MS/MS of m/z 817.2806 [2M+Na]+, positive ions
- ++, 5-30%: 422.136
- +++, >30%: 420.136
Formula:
C21H23N3O3S
double_bond_equivalents:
12
Instrument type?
Bruker timsTOF Pro 2
Which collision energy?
60 eV
CCS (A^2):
281.3
